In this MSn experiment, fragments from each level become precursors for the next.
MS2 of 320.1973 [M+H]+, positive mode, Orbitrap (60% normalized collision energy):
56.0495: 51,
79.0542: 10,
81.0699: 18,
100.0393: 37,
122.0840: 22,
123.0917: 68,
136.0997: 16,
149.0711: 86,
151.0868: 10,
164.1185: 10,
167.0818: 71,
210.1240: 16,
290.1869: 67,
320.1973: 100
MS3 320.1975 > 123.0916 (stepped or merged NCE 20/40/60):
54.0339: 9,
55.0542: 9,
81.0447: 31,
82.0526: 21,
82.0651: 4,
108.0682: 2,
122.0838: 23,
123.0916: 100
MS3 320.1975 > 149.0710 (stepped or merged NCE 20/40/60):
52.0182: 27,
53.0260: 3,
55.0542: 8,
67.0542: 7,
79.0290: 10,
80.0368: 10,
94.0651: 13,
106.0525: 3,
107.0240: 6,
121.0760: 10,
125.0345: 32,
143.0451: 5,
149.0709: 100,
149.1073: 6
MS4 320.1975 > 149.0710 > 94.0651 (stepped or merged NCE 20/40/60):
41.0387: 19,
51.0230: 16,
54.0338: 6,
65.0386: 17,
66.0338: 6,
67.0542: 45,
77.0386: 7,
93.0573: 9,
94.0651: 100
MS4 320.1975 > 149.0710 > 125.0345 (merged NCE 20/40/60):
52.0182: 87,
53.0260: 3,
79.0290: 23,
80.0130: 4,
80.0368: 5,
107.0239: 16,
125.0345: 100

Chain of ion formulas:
C17H26N3O3+ -(C10H15NO3)-> C7H11N2+
C17H26N3O3+ -(C9H17NO2)-> C8H9N2O+ -(C2HNO)-> C6H8N+
Q: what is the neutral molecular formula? C17H25N3O3. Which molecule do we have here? 10-{5H,6H,7H,8H-imidazo[1,2-a]pyridine-3-carbonyl}-3,7-dioxa-10-azaspiro[5.6]dodecane. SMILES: O=C(c1cnc2n1CCCC2)N1CCOC2(CCOCC2)CC1.
